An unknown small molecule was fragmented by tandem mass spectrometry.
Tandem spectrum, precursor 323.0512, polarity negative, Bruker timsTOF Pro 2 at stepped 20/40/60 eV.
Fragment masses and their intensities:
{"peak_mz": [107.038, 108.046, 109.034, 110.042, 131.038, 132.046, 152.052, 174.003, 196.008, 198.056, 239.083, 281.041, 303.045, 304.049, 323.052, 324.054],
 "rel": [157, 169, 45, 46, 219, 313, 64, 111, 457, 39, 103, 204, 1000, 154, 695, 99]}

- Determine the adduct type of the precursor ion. [M-H]-
- Assigned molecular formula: C14H13FN2O4S
- Candidate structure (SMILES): CC(=O)Nc1cc(S(=O)(=O)Nc2cccc(O)c2)ccc1F
